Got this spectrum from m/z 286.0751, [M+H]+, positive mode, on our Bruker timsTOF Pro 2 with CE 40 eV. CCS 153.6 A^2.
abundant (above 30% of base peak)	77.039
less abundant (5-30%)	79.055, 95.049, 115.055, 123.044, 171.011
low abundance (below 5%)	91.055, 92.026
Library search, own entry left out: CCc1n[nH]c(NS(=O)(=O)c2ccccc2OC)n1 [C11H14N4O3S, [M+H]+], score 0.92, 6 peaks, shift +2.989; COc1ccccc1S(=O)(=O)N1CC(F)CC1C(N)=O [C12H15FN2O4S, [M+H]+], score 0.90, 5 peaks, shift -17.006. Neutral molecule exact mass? 285.0671. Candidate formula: C12H15NO5S. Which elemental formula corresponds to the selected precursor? C12H16NO5S+. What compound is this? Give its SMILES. C=CCN(CC(=O)O)S(=O)(=O)c1ccccc1OC.
